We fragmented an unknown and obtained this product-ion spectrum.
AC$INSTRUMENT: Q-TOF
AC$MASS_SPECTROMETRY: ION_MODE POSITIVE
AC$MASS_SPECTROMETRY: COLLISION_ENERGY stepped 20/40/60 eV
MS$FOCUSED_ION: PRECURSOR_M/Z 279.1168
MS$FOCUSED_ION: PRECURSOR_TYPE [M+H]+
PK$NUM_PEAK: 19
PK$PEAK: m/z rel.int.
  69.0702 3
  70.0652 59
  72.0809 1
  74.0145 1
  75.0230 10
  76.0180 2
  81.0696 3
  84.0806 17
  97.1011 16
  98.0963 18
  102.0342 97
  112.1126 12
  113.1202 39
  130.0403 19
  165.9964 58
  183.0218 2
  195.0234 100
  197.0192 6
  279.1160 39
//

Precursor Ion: C14H19N2O2S+
Formula: C14H18N2O2S
Rdbe: 7
Groups: nitrile; sulfonamide; benzene ring; long alkyl chain
Name: 3-(azocane-1-sulfonyl)benzonitrile
Smiles: N#Cc1cccc(S(=O)(=O)N2CCCCCCC2)c1
